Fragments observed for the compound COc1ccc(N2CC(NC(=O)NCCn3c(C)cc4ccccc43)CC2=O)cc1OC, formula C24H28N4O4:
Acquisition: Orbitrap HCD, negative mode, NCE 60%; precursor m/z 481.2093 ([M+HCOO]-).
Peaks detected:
41.9980 / 9 | 44.9976 / 22 | 59.0244 / 17 | 130.0653 / 100 | 188.0342 / 8 | 203.0575 / 12 | 204.0525 / 2 | 218.0806 / 3
